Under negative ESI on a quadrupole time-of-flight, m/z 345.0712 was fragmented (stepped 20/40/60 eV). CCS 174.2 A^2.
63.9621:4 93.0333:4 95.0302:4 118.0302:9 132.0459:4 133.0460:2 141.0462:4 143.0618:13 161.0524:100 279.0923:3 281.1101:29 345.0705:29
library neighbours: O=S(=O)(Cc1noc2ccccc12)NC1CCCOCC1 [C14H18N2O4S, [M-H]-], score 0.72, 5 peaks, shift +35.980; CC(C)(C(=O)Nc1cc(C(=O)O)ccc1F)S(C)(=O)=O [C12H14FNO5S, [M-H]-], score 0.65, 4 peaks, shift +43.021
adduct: [M-H]-
neutral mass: 346.0787
formula: C17H15FN2O3S
groups: sulfonamide, benzene ring, aryl fluoride
smiles: C1(NS(=O)(=O)Cc2noc3ccccc23)(c2ccccc2F)CC1
